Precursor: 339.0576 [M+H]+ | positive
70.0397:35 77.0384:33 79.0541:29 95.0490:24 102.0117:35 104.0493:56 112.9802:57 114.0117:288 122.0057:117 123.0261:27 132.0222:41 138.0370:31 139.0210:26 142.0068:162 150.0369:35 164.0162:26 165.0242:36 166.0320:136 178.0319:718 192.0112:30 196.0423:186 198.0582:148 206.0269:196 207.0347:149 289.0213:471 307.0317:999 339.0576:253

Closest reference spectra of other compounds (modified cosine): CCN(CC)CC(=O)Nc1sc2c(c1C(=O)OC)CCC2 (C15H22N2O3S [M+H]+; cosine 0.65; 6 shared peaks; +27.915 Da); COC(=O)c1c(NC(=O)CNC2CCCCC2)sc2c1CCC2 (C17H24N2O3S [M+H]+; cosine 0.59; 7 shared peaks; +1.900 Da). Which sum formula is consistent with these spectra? C13H14N4O3S2. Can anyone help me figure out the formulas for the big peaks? 307.0317 C12H11N4O2S2+; 289.0213 C12H9N4OS2+; 206.0269 C10H8NO2S+; 178.0319 C9H8NOS+; 114.0117 C3H4N3S+. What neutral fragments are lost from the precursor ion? CH4O (methanol) to 307.0317. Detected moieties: ester; amide; methoxy; thioether; thiophene. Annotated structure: COC(=O)c1c(NC(=O)CSc2ncn[nH]2)sc2c1CCC2. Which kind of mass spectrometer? Orbitrap ID-X, MSn scans merged into one pseudo-MS2. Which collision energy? merged NCE 15/20/40/60.
